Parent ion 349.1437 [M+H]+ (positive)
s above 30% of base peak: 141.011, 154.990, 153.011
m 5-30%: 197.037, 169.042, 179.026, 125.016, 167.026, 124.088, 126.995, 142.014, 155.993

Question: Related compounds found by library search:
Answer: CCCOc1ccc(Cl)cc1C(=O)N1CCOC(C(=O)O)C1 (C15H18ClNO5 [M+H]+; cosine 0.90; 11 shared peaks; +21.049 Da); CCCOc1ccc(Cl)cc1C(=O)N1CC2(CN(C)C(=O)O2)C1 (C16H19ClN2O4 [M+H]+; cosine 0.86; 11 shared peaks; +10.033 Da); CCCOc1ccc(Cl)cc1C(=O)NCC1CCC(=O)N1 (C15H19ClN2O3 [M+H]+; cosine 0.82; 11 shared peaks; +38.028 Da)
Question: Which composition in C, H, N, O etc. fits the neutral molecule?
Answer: C17H21ClN4O2
Question: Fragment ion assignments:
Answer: 197.037 C10H10ClO2+, 169.042 C9H10ClO+, 154.990 C7H4ClO2+, 153.011 C8H6ClO+, 141.011 C7H6ClO+
Question: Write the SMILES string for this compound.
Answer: n1c(C)nn(C2CN(C(=O)c3cc(Cl)ccc3OCCC)C2)c1C
Question: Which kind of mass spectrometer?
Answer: Bruker timsTOF Pro 2
Question: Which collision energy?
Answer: 40 eV
Question: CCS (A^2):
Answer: 191.1
